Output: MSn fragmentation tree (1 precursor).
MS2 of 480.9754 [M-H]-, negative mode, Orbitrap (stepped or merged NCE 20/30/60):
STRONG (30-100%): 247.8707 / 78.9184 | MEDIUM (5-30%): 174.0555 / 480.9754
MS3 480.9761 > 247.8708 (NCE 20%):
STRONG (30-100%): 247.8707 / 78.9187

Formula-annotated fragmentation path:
C19H19Br2N2O3- -(C13H15NO3)-> C6H4Br2N-
Formula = C19H20Br2N2O3
Smiles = CC1(C)OCC(NC(=O)Nc2ccc(Br)cc2Br)C(c2ccccc2)O1
